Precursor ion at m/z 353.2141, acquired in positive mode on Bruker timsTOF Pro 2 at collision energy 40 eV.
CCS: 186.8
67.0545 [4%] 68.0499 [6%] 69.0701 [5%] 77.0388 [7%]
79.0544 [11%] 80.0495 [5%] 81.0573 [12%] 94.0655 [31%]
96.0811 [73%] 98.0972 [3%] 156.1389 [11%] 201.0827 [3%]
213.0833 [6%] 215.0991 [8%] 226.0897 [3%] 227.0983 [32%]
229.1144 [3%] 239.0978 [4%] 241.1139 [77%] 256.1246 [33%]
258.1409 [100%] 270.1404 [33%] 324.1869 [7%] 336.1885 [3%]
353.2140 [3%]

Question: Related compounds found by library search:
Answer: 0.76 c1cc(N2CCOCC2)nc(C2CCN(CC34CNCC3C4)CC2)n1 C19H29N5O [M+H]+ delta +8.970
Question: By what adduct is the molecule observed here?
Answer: [M+H]+
Question: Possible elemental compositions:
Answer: C18H34F2S2 (-0.5 ppm), C15H33ClN4OS (+1.3 ppm), C21H25FN4 (+1.4 ppm), C15H27F3N4O2 (-5.1 ppm); 35 CHNOPSFCl formulas within 10 ppm
Question: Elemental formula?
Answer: C21H25FN4
Question: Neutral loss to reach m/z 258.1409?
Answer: C6H9N
Question: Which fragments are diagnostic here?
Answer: 77.0388 = phenyl
Question: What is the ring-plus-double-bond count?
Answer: 11
Question: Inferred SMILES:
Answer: Fc1ccc(-c2ccnc(C3CCN(CC45CNCC4C5)CC3)n2)cc1
Question: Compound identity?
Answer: 1-({4-[4-(4-fluorophenyl)pyrimidin-2-yl]piperidin-1-yl}methyl)-3-azabicyclo[3.1.0]hexane
